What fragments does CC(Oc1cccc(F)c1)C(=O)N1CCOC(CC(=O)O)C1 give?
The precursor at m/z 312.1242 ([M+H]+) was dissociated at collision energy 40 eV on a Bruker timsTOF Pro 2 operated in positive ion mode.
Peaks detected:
Large: [86.061,139.056]
Medium: [85.029,88.076,91.055,95.029,98.060,100.076,109.045,111.061,112.076,114.055,119.049,128.071,140.071,141.078,142.086,172.097]
Small: [102.055,110.060]
Ion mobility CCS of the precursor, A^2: 168.5
